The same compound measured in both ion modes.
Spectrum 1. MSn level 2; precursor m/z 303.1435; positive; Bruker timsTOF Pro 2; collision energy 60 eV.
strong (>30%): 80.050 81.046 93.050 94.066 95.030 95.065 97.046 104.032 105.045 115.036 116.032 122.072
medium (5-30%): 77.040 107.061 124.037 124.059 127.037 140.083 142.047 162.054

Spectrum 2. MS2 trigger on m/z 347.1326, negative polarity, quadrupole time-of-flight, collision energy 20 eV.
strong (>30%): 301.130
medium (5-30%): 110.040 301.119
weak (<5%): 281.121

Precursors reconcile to 302.1362 from 303.1435 as [M+H]+; 302.1344 from 347.1326 as [M+HCOO]-.
FORMULA	C13H17F3N4O
FRAGMENTS	from the [M+HCOO]- precursor, 301.130 C13H16F3N4O-, 281.121 C13H15F2N4O-, 110.040 C6H5FN-
SMILES	Cc1cc(NCC23CNCC2(C(F)(F)F)C3)nc(CO)n1
